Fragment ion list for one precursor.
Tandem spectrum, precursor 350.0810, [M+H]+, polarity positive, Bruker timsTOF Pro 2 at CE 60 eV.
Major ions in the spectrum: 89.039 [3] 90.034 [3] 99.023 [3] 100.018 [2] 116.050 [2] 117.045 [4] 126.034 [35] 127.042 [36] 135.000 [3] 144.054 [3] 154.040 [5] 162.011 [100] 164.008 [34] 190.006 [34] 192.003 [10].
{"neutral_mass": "349.0730", "formula": "C18H12ClN5O", "rdbe": "15", "smiles": "O=C(Nc1cccc(-c2nnc[nH]2)c1)c1ccc(Cl)c2cccnc12"}
